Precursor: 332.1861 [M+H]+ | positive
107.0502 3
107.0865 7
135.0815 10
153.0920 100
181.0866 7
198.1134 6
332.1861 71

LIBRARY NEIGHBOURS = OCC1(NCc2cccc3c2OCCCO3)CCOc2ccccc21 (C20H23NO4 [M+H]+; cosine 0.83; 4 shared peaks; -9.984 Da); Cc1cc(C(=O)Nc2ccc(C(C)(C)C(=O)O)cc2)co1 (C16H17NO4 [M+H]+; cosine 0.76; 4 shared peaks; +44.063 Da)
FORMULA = C19H25NO4
FRAGMENTS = 181.0866 C10H13O3+; 153.0920 C9H13O2+; 135.0815 C9H11O+
GROUPS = carboxylic acid, amide, phenol, benzene ring
SMILES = CC(Cc1cccc(O)c1)NC(=O)C12CCC(C(=O)O)(CC1)CC2
INSTRUMENT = Bruker timsTOF Pro 2
COLLISION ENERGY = 20 eV
CCS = 179.8
